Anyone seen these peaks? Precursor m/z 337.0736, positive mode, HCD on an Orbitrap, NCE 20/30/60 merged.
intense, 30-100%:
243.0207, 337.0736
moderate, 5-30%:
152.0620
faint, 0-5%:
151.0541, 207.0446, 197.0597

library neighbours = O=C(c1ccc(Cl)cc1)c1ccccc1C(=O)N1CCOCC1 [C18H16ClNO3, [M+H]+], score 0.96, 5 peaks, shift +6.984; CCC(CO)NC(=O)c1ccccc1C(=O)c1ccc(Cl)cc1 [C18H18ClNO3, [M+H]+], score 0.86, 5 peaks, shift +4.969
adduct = [M+H]+
formula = C19H13ClN2O2
fragments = 243.0207 C14H8ClO2+, 152.0620 C12H8+, 151.0541 C12H7+
groups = amide; ketone; benzene ring; pyridine; aryl chloride
smiles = c1cccc(C(=O)Nc2ccncc2)c1C(=O)c1ccc(Cl)cc1
name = 2-(4-chlorobenzoyl)-N-(pyridin-4-yl)benzamide
